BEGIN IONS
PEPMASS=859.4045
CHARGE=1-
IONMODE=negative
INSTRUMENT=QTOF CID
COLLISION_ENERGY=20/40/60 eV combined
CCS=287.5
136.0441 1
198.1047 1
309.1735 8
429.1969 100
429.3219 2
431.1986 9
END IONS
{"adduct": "[2M-H]-", "formula": "C22H30N4O3S", "smiles": "c1cccc(-n2nc3c(c2NC(=O)C2CCN(S(=O)(=O)CCCC)CC2)CCC3)c1"}
